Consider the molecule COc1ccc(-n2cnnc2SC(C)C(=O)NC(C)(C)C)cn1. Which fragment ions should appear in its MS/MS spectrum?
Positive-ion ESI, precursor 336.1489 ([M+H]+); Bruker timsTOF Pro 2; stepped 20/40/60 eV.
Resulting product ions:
135.049:2 150.067:3 152.004:3 167.028:16 177.078:4[C8H9N4O+] 207.034:3[C8H7N4OS+] 209.050:13[C8H9N4OS+] 235.065:50[C10H11N4OS+] 262.077:4[C11H12N5OS+] 263.061:100[C11H11N4O2S+] 280.087:32[C11H14N5O2S+] 336.149:26[C15H22N5O2S+]
CCS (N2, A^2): 182.3
